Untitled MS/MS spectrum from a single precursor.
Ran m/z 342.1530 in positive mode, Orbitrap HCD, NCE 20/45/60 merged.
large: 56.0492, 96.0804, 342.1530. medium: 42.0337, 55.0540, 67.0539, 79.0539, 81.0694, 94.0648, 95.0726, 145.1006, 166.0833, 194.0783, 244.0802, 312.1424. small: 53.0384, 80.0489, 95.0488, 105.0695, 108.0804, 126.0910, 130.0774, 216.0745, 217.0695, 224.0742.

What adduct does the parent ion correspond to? [M+H]+. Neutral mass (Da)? 341.1463. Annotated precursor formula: C15H19F3N5O+. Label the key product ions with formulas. 244.0802 C9H9F3N5+; 96.0804 C6H10N+; 56.0492 C3H6N+. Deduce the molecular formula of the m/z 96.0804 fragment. C6H10N+. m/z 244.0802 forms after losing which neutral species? C6H10O. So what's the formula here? C15H18F3N5O. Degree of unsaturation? 8. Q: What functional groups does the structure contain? aniline nitrogen; piperidine; trifluoromethyl. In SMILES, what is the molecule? Cc1c(N2CCC3(CCO3)CC2)nn2c(C(F)(F)F)nnc2c1C.
